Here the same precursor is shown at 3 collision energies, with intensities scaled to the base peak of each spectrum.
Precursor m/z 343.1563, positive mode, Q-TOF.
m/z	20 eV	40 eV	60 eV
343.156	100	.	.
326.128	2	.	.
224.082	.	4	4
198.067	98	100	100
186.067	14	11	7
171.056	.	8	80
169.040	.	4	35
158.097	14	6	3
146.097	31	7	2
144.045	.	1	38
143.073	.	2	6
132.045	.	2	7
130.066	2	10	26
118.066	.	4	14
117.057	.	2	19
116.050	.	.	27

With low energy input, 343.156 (C21H19N4O+) is the prominent product ion; with high energy input, 198.067 (C11H8N3O+) is.
Q: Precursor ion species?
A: [M+H]+
Q: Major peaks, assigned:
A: 198.067 C11H8N3O+; 186.067 C10H8N3O+; 171.056 C10H7N2O+; 169.040 C10H5N2O+; 158.097 C11H12N+; 146.097 C10H12N+; 130.066 C9H8N+; 118.066 C8H8N+
Q: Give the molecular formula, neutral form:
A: C21H18N4O
Q: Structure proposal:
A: c1cncc(C2N(c3ncnc4c3oc3ccccc34)CC23CCC3)c1
